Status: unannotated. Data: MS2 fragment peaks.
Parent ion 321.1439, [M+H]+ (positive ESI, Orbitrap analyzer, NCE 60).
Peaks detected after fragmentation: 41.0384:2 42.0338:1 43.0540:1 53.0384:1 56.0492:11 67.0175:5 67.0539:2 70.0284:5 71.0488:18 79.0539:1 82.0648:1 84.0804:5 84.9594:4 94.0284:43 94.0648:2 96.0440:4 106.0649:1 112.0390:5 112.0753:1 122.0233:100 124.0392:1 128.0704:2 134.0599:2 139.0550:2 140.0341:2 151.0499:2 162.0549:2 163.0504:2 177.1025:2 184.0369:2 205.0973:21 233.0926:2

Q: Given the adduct [M+H]+, what is the neutral mass? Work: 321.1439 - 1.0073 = 320.1366 Da.
There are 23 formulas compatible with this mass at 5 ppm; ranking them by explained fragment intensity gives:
C10H21N6O4P +1.4 ppm, 96%
C16H20N2O5 -1.9 ppm, 96%
C9H17FN8O4 +2.9 ppm, 96%
Parsimony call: C16H20N2O5 (-1.9 ppm, RDBE 8) beats C10H21N6O4P, which covers the fragments equally but needs more heteroatom kinds.
Sub-formulas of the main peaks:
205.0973 C11H13N2O2+, loss of C5H8O3
122.0233 C6H4NO2+, loss of C10H17NO3
112.0390 C5H6NO2+, loss of C11H15NO3
94.0284 C5H4NO+, loss of C11H17NO4
84.0804 C5H10N+, loss of C11H11NO5; tetrahydropyridinium (piperidine type)
71.0488 C4H7O+, loss of C12H14N2O4
70.0284 C3H4NO+, loss of C13H17NO4
67.0175 C4H3O+, loss of C12H18N2O4
56.0492 C3H6N+, loss of C13H15NO5
Substructures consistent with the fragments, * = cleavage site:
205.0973 *Oc1cc(C(=O)N2CCCC(*)C2)ccn1
122.0233 *Oc1cc(C(*)=O)ccn1
94.0284 *Oc1cc(*)ccn1
84.0804 *C1CCCN(*)C1
Compound: O=C(O)C1CCCN(C(=O)c2ccnc(OC3CCOC3)c2)C1; Formula: C16H20N2O5
